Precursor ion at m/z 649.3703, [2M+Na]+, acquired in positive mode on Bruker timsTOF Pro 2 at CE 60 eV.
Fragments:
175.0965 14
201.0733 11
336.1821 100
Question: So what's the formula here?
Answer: C17H23N5O
Question: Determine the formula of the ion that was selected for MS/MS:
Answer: C34H46N10NaO2+
Question: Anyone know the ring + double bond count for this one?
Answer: 9
Question: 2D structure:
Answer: CCCc1ccc(NC(=O)NC2CCCn3nc(C)nc32)cc1
